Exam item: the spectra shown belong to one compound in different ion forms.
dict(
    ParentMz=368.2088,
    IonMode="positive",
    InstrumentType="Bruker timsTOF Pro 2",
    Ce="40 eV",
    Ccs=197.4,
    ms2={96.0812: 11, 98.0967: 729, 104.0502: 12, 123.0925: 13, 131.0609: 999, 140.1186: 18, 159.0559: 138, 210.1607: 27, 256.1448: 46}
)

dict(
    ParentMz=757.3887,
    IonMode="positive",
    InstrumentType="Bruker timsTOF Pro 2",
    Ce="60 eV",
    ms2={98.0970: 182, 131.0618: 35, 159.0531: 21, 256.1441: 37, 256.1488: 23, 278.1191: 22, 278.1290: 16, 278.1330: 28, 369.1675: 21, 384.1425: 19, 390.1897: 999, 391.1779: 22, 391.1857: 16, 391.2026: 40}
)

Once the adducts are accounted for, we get 367.2015 from 368.2088 as [M+H]+, 367.1997 from 757.3887 as [2M+Na]+.
Question: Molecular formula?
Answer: C20H25N5O2
Question: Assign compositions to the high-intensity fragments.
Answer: from the [2M+Na]+ precursor, 390.1897 C20H25N5NaO2+, 256.1441 C15H18N3O+, 131.0618 C8H7N2+, 98.0970 C6H12N+
Question: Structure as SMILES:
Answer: CC(C)c1nc(C2CCCCCN2C(=O)Cc2c[nH]c3ncccc23)no1
